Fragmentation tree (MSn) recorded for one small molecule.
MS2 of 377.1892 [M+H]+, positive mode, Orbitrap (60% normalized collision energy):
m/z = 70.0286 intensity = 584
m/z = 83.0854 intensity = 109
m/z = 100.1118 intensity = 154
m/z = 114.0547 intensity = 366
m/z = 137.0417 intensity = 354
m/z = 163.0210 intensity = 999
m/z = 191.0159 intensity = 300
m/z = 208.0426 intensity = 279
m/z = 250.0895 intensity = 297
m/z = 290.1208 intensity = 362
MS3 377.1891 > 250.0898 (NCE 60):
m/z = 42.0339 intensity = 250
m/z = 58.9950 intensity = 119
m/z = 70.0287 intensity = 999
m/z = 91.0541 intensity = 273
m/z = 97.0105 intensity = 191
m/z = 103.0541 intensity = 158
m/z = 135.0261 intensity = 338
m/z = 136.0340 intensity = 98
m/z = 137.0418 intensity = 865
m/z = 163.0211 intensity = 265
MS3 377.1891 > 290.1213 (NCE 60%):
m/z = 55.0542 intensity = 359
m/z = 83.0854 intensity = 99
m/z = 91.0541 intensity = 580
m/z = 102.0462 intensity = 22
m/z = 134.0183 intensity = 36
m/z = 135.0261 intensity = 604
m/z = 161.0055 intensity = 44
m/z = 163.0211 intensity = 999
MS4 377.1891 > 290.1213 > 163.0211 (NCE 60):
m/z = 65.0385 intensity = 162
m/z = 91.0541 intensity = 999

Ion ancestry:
C20H29N2O3S+ -(C7H13NO)-> C13H16NO2S+
C20H29N2O3S+ -(C4H9NO)-> C16H20NO2S+ -(C7H13NO)-> C9H7OS+
What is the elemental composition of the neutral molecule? C20H28N2O3S. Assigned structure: O=C(NC1CCCCC1)C1CCc2sc(C(=O)N3CCOCC3)cc2C1. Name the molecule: N-CYCLOHEXYL-2-(MORPHOLINE-4-CARBONYL)-4,5,6,7-TETRAHYDRO-1-BENZOTHIOPHENE-5-CARBOXAMIDE.
